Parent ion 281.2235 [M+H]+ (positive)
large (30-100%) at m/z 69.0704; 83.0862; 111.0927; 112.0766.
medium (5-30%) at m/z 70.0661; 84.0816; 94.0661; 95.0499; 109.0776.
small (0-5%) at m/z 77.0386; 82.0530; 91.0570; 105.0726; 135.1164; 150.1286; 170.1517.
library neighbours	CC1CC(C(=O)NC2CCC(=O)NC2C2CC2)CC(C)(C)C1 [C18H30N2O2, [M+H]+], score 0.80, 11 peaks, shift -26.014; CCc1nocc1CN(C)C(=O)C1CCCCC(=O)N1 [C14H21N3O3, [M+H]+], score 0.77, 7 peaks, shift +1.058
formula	C16H28N2O2
smiles	C(=O)(NCC1(CC(N)=O)CC1)C1CC(C)CC(C)(C)C1
instrument	Bruker timsTOF Pro 2
collision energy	60 eV
ccs	174.9
